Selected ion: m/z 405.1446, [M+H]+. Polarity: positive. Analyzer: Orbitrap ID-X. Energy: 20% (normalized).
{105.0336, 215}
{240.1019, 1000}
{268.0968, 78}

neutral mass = 404.1372
formula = C23H20N2O5
precursor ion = C23H21N2O5+
fragments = 268.0968 C16H14NO3+, 240.1019 C15H14NO2+, 105.0336 C7H5O+
diagnostic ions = 105.0336 = benzoyl
class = Amino acids, peptides, and analogues
groups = carboxylic acid, amide, phenol, benzene ring
smiles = O=C(O)c1ccc(NC(=O)C(Cc2ccc(O)cc2)NC(=O)c2ccccc2)cc1
name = bentiromide
